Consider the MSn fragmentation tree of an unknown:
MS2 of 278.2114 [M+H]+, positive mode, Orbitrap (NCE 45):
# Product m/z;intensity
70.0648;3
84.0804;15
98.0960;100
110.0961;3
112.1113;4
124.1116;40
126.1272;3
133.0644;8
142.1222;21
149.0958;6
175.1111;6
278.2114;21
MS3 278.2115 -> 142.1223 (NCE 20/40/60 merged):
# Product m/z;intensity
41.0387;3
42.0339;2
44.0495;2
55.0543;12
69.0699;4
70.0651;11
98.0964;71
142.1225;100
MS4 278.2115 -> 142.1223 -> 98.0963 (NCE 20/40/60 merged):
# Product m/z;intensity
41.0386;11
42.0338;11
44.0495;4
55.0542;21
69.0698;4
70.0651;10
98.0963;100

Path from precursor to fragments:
C17H28NO2+ -(C9H12O)-> C8H16NO+ -(C2H4O)-> C6H12N+
formula: C17H27NO2
smiles: C(C(O)COc1ccc(CCC)cc1)N1CCCCC1
